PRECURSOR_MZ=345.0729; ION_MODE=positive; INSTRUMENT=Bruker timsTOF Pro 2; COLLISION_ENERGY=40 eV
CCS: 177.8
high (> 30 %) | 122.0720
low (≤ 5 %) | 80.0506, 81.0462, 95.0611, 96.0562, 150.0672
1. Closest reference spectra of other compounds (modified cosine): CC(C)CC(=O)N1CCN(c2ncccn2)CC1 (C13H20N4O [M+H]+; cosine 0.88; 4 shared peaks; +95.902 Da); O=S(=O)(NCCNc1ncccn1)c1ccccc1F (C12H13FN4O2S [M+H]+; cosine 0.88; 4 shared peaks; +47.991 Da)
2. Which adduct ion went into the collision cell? [M+H]+
3. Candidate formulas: C8H18FN6O2PS2 (+0.6 ppm), C14H12ClF3N4O (+1.3 ppm), C16H12F4O4 (-4.5 ppm), C11H13ClN6O5 (+5.9 ppm), C10H17FN2O8S (-9.7 ppm); 119 CHNOPSFCl formulas within 10 ppm
4. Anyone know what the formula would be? C14H12ClF3N4O
5. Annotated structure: CN(CC(=O)Nc1ccc(Cl)c(C(F)(F)F)c1)c1ncccn1
